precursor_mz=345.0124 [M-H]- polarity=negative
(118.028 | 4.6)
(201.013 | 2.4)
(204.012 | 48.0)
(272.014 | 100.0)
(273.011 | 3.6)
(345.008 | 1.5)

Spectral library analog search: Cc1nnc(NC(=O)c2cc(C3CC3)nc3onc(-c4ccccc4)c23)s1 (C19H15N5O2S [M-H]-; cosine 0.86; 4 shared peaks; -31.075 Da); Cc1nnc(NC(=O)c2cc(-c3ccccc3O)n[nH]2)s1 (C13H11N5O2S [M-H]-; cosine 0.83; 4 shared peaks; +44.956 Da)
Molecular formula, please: C14H10N4O3S2
Assigned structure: Cc1nnc(NC(=O)c2cnc(-c3ccc4c(c3)OCO4)s2)s1
Instrument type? Bruker timsTOF Pro 2
CE: 40 eV
Collision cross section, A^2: 182.0
